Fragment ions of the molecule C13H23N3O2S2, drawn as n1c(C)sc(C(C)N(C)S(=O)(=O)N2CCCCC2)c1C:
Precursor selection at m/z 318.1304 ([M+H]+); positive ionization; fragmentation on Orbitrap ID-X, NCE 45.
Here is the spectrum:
**30-100%** 114.0372 [C5H8NS+]
**5-30%** 148.0428 [C5H10NO2S+], 205.1009 [C8H17N2O2S+], 155.0639 [C7H11N2S+], 84.0808 [C5H10N+], 122.0271 [C3H8NO2S+], 141.0608 [C7H11NS+], 73.0106, 140.0530 [C7H10NS+]
